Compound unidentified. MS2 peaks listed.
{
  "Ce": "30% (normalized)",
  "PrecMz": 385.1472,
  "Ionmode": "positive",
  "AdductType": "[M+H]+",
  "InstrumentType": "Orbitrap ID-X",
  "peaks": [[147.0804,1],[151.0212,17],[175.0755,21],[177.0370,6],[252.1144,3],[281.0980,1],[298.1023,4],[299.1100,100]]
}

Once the [M+H]+ adduct is accounted for, M = 385.1472 - 1.0073 = 384.1399 Da.
Accurate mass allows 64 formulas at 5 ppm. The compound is C22H24O4S (+1.0 ppm, 11 rings plus double bonds).
The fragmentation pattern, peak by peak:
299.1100 C18H19O2S+, loss of C4H6O2
298.1023 C18H18O2S+, loss of C4H7O2
252.1144 C17H16O2+, loss of C5H9O2S
177.0370 C10H9OS+, loss of C12H16O3
175.0755 C11H11O2+, loss of C11H14O2S
151.0212 C8H7OS+, loss of C14H18O3
Matched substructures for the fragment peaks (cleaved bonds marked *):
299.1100 *Oc1c(C)cc(C=CC(=O)c2ccc(SC)cc2)cc1C
298.1023 *Oc1c(C)cc(C=CC(=O)c2ccc(SC)cc2)cc1C
252.1144 *Oc1c(C)cc(C=CC(=O)c2ccc(*)cc2)cc1C
177.0370 *C=CC(=O)c1ccc(SC)cc1
Confirmed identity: Elafibranor, C22H24O4S, CSc1ccc(C(=O)C=Cc2cc(C)c(OC(C)(C)C(=O)O)c(C)c2)cc1
